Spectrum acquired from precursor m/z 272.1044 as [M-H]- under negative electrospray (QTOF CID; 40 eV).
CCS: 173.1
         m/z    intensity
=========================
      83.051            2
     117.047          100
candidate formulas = C14H15N3O3 (+1.2 ppm), C12H12FN7 (-7.9 ppm), C9H21FNO5P (-9.0 ppm); 25 CHNOPSFCl formulas within 10 ppm
formula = C14H15N3O3
rdbe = 9
smiles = O=C(NC1(C(=O)O)CCCC1)c1cn2ccccc2n1
